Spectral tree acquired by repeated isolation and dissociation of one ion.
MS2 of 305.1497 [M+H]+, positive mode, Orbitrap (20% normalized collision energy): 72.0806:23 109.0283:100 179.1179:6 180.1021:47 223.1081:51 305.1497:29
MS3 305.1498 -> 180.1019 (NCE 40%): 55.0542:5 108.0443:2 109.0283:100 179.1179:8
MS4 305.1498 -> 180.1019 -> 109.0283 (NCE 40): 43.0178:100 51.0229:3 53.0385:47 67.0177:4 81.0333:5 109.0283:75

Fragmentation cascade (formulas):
C16H21N2O4+ -(C6H7NO2)-> C10H14NO2+ -(C4H9N)-> C6H5O2+
Determine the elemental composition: C16H20N2O4
SMILES: Cc1occc1C(=O)NCCCCNC(=O)c1ccoc1C
